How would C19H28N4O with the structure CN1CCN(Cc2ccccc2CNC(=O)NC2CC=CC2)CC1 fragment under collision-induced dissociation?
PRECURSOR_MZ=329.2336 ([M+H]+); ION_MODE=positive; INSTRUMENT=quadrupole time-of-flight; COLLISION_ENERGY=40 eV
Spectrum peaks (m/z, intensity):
strong (>30%): 120.0797 [C8H10N+] 146.0594 [C9H8NO+]
medium (5-30%): 82.0674 100.1000 [C5H12N2+] 203.1544 [C13H19N2+] 246.1566 246.1752 247.1678 [C14H21N3O+]
CCS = 178.9
